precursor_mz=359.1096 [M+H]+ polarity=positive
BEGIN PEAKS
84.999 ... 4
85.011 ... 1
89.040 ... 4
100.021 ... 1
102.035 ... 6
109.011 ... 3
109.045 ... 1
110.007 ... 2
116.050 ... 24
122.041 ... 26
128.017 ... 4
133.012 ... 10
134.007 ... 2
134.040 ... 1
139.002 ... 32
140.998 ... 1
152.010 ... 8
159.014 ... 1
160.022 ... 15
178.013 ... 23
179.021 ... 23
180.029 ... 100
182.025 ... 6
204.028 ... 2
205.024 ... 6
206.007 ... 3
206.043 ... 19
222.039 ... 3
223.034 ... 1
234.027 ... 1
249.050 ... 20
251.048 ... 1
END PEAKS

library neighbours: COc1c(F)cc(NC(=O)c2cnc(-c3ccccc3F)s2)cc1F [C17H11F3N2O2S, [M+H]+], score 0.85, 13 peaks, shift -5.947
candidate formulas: C15H19F5O2S (-0.7 ppm), C21H12F2N4 (-1.9 ppm), C16H15FN6OS (+3.1 ppm), C17H24Cl2N2S (-3.9 ppm); 111 CHNOPSFCl formulas within 10 ppm
formula: C16H15FN6OS
fragments: 249.050 C12H10FN2OS+, 206.007 C10H5FNOS+, 205.024 C10H6FN2S+, 180.029 C9H7FNS+, 179.021 C9H6FNS+, 178.013 C9H5FNS+, 84.999 C3H3NS+
smiles: CC(NC(=O)c1cnc(-c2ccccc2F)s1)c1nnnn1C1CC1
instrument: Bruker timsTOF Pro 2
collision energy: 60 eV
ccs: 189.1
